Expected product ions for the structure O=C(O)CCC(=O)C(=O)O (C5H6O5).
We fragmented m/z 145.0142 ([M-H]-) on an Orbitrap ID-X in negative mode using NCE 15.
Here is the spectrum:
strong (>30%): 101.0238
medium (5-30%): 57.0340 145.0134
weak (<5%): 73.0289
